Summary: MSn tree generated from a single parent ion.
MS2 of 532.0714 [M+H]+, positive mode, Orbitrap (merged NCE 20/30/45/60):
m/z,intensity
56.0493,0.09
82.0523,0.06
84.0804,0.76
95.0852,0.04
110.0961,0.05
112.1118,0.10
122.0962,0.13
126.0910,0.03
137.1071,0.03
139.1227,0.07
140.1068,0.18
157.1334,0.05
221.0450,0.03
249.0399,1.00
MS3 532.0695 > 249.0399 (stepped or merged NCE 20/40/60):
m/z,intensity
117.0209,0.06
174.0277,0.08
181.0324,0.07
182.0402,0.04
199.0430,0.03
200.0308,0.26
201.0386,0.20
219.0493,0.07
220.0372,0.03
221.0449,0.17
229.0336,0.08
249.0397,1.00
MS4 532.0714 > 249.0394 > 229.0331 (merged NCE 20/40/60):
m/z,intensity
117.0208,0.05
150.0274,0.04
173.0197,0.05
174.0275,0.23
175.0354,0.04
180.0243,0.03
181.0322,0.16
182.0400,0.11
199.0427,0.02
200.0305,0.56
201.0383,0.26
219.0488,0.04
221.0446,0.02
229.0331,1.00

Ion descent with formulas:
C21H22F3IN3O2+ -(C8H16IN2O)-> C13H6F3NO+ -(FH)-> C13H5F2NO+
Formula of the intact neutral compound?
C21H21F3IN3O2
Proposed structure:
O=C(c1ccc(F)c(F)c1Nc1ccc(I)cc1F)N1CC(O)(C2CCCCN2)C1
Exam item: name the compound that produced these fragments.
Cobimetinib
